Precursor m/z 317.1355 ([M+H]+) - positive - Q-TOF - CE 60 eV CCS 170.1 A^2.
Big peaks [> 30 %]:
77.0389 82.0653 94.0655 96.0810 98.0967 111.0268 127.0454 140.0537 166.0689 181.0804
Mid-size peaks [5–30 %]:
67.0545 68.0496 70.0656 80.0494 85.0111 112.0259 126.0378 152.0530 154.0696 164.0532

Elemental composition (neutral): C14H24N2O2S2
How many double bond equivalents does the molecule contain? 4
Which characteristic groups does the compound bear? sulfone, tertiary amine, thiazole
Identify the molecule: N-[2-(ethanesulfonyl)ethyl]-2-ethyl-N-methyl-4,5,6,7-tetrahydro-1,3-benzothiazol-7-amine
Translate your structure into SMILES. CCc1nc2c(s1)C(N(C)CCS(=O)(=O)CC)CCC2
